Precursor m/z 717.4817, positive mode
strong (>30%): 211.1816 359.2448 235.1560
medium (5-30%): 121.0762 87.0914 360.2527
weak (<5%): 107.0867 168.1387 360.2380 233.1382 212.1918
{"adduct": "[2M+H]+", "neutral_mass": "358.2369", "formula": "C20H30N4O2", "precursor_ion": "C40H61N8O4+", "fragments": "359.2448 C20H31N4O2+, 235.1560 C12H19N4O+, 211.1816 C12H23N2O+, 168.1387 C10H18NO+, 121.0762 C7H9N2+, 107.0867 C8H11+, 87.0914 C4H11N2+", "groups": "amide; piperazine; pyrazole", "smiles": "O=C(CCC1CCCC1)N1CCN(C(=O)C2CCc3[nH]ncc3C2)CC1", "name": "3-cyclopentyl-1-[4-(4,5,6,7-tetrahydro-1H-indazole-5-carbonyl)piperazin-1-yl]propan-1-one", "instrument": "Bruker timsTOF Pro 2", "collision_energy": "60 eV", "ccs": "271.4"}
